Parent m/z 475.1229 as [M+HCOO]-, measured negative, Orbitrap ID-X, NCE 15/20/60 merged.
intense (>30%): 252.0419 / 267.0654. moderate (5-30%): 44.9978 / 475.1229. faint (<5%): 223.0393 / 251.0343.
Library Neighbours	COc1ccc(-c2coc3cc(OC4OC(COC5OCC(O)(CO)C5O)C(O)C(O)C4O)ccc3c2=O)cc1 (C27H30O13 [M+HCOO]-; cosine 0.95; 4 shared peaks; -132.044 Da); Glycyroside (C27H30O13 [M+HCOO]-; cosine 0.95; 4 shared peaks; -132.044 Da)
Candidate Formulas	C14H25F2N4O5PS (-1.0 ppm), C27H18N4S (-1.2 ppm), C22H22O9 (-3.9 ppm); 126 CHNOPSFCl formulas within 5 ppm
Formula	C22H22O9
Precursor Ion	C23H23O11-
Fragments	267.0654 C16H11O4-, 252.0419 C15H8O4-, 44.9978 CHO2-
Np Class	Shikimates and Phenylpropanoids; Isoflavonoids
Smiles	COc1ccc(-c2coc3cc(OC4OC(CO)C(O)C(O)C4O)ccc3c2=O)cc1
Name	Ononin
Main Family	Fabaceae
